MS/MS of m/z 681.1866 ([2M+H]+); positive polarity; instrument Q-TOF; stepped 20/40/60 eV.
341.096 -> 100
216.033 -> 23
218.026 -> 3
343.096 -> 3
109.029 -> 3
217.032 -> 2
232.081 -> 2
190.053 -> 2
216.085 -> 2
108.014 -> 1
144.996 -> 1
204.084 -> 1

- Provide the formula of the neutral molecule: C15H17FN2O4S
- Write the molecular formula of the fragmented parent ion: C30H35F2N4O8S2+
- RDB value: 8
- Write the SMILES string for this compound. Cc1cc(NC(=O)c2cc(S(=O)(=O)N(C)C)oc2C)ccc1F
